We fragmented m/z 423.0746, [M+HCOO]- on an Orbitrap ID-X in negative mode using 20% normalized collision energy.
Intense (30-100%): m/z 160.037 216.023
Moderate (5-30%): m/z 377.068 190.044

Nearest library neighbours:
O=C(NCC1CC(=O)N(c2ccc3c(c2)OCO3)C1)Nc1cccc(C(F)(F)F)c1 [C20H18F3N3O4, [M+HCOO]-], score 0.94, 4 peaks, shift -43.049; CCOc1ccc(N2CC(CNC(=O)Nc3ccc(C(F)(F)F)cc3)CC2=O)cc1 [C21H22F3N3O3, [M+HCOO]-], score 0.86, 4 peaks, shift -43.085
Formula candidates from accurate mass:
C17H13F3N4OS (+0.5 ppm), C14H12ClFN8O2 (+2.2 ppm), C12H23ClO9S (+3.3 ppm); 86 CHNOPSFCl formulas within 5 ppm
Elemental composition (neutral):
C17H13F3N4OS
Fragment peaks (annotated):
377.068 C17H12F3N4OS-; 160.037 C7H5F3N-
Predicted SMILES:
O=C(NCc1nccnc1-c1ccsc1)Nc1ccc(C(F)(F)F)cc1
